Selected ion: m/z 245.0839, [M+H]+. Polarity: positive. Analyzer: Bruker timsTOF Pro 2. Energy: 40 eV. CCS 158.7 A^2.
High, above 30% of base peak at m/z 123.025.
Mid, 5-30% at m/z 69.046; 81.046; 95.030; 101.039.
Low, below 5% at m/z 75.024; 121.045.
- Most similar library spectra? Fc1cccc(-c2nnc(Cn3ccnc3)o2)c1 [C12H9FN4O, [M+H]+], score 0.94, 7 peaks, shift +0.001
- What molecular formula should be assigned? C12H9FN4O
- Major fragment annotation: 95.030 C6H4F+, 69.046 C3H5N2+
- Annotation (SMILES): Fc1ccccc1-c1nnc(Cn2ccnc2)o1
- What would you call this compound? 2-(2-fluorophenyl)-5-[(1H-imidazol-1-yl)methyl]-1,3,4-oxadiazole
